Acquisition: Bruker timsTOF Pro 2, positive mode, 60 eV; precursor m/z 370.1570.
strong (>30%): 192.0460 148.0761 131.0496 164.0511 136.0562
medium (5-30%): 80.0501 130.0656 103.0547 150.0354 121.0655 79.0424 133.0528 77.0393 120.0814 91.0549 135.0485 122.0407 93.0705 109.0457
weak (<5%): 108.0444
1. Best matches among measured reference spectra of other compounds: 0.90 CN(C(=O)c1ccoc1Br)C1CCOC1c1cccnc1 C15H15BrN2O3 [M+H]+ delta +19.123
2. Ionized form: [M+H]+
3. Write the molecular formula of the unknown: C20H20FN3O3
4. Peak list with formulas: 192.0460 C10H7FNO2+; 148.0761 C9H10NO+; 131.0496 C9H7O+
5. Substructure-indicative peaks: 109.0457 = fluorobenzyl
6. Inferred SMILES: CN(C(=O)c1cc2c(cc1F)NC(=O)CC2)C1CCOC1c1cccnc1
